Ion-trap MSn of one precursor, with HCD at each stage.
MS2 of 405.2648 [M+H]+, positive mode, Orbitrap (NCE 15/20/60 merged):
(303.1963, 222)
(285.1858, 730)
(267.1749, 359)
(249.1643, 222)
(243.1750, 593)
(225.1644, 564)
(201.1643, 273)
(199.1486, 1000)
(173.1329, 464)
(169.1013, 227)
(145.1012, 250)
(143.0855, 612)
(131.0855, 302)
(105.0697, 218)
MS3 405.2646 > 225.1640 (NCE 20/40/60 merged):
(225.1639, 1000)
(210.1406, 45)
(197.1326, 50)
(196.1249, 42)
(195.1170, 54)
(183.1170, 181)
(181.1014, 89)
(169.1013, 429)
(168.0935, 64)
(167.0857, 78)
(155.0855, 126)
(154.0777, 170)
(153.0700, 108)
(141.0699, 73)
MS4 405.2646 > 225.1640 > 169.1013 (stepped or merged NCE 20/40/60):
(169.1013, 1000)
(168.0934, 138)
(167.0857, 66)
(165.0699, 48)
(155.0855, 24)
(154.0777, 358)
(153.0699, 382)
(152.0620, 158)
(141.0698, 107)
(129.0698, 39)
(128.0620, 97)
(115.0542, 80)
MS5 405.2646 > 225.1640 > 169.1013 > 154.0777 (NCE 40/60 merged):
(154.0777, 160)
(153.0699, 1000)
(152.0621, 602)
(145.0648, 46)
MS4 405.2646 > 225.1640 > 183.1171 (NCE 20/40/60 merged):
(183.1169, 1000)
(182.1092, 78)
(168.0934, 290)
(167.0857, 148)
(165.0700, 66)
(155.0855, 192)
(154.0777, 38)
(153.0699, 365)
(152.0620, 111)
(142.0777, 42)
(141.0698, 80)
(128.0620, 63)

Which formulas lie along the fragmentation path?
C24H37O5+ -(C7H16O5)-> C17H21+ -(C4H8)-> C13H13+ -(CH3)-> C12H10+
C24H37O5+ -(C7H16O5)-> C17H21+ -(C3H6)-> C14H15+
From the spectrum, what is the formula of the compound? C24H36O5. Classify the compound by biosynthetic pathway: Polyketides > Cyclic polyketides. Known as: lovastatin. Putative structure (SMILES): CCC(C)C(=O)OC1CC(C)C=C2C=CC(C)C(CCC3CC(O)CC(=O)O3)C21.
